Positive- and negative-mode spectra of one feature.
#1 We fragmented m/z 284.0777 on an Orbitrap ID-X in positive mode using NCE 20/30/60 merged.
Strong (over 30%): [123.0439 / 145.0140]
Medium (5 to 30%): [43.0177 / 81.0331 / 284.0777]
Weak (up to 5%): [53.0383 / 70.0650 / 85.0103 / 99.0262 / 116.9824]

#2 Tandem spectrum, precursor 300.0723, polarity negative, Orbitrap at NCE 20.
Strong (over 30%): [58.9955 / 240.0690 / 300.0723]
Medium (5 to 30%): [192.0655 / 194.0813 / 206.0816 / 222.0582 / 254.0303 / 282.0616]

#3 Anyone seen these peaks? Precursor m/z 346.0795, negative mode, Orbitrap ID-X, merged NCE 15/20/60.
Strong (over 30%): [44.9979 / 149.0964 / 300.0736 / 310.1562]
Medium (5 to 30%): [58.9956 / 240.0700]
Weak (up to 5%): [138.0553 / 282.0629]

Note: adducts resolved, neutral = 301.0810 from 284.0777 as [M+H-H2O]+; 301.0796 from 300.0723 as [M-H]-; 301.0813 from 346.0795 as [M+HCOO]-.
Question: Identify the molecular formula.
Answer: C13H19NO3S2
Question: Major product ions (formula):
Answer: from the [M-H]- precursor, 240.0690 C11H14NO3S-, 222.0582 C11H12NO2S-, 194.0813 C10H12NO3-, 192.0655 C10H10NO3-, 58.9955 C2H3S-
Question: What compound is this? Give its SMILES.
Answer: Cc1cc(C(=O)NCC2(O)CSCCSC2)c(C)o1
